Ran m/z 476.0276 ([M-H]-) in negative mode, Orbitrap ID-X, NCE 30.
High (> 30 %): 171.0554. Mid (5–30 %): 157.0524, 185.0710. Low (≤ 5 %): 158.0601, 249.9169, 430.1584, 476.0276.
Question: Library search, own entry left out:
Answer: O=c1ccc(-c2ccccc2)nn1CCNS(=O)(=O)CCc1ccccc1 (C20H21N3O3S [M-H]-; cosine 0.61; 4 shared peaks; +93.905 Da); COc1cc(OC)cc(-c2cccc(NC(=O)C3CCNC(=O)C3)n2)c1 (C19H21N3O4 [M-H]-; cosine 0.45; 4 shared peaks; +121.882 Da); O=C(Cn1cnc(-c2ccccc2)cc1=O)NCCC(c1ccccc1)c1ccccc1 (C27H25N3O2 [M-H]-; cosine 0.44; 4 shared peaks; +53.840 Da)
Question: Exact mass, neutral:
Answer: 477.0358
Question: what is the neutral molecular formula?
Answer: C20H20BrN3O4S
Question: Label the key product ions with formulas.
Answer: 249.9169 C6H5BrNO3S-
Question: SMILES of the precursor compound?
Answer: CCOc1ccc(Br)cc1S(=O)(=O)NCCn1nc(-c2ccccc2)ccc1=O
